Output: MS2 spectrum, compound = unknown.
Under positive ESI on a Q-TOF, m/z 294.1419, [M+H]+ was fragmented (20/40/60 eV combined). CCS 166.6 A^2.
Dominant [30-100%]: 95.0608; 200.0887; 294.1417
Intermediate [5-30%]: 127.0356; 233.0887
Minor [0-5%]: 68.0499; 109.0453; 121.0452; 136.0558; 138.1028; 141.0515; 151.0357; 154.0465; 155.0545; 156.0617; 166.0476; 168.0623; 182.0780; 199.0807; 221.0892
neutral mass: 293.1340
precursor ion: C15H18F2N3O+
fragments: 233.0887 C13H11F2N2+; 200.0887 C10H12F2NO+; 95.0608 C5H7N2+
formula: C15H17F2N3O
rdbe: 8
groups: tertiary amine, benzene ring, morpholine, pyrazole, aryl fluoride
smiles: Cc1c[nH]nc1CN1CCOC(c2ccc(F)cc2F)C1
